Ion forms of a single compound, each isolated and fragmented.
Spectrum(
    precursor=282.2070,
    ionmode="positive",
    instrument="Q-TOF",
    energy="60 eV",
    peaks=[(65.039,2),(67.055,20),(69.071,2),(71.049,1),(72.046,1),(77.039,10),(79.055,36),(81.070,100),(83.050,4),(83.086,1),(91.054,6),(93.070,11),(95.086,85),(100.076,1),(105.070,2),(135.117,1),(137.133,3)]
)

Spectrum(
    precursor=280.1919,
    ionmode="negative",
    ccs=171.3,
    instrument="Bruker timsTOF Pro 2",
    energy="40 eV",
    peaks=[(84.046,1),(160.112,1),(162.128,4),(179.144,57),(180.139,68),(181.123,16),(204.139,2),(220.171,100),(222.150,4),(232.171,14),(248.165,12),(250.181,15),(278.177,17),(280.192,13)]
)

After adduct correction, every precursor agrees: 281.1997 from 282.2070 as [M+H]+; 281.1992 from 280.1919 as [M-H]-.
1. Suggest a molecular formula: C16H27NO3
2. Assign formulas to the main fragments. from the [M+H]+ precursor, 95.086 C7H11+, 93.070 C7H9+, 81.070 C6H9+, 79.055 C6H7+, 67.055 C5H7+
3. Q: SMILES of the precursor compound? O=C(NC1(CO)CCOC1)C1CCCC2CCCCC21
